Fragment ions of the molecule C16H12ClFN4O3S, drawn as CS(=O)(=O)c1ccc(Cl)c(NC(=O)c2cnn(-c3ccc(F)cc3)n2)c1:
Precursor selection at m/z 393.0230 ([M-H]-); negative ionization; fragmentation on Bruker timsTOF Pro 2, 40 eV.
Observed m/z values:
- ABUNDANT (30-100%): 110.042,135.036
- LESS ABUNDANT (5-30%): 162.047 [C8H5FN3-]
- LOW ABUNDANCE (0-5%): 305.041,357.043 [C16H10FN4O3S-]
